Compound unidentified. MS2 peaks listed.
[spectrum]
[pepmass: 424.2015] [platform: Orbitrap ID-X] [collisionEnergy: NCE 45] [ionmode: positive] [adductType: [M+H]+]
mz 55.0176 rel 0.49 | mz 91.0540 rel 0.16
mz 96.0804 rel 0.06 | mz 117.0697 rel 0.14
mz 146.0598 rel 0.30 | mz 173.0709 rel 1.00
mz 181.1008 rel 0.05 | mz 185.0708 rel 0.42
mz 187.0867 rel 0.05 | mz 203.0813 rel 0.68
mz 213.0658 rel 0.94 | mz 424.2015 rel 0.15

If [M+H]+ is correct, the neutral compound is 424.2015 - 1.0073 = 423.1942 Da.
Tolerance 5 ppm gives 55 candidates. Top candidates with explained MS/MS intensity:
C17H23F2N9O2 -0.1 ppm, 100%
C19H29N5O4S +0.5 ppm, 100%
C27H25N3O2 -1.1 ppm, 100%
C18H27FN7O2P -1.3 ppm, 100%
Rather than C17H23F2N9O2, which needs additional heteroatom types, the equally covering C27H25N3O2 is selected (-1.1 ppm, RDBE 17).
The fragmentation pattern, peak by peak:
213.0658 C12H9N2O2+, loss of C15H17N
185.0708 C11H9N2O+, loss of C16H17NO
173.0709 C10H9N2O+, loss of C17H17NO
91.0540 C7H7+, loss of C20H19N3O2; benzyl/tropylium
55.0176 C3H3O+, loss of C24H23N3O
The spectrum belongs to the C27H25N3O2 compound O=C(Cn1cnc(-c2ccccc2)cc1=O)NCCC(c1ccccc1)c1ccccc1.
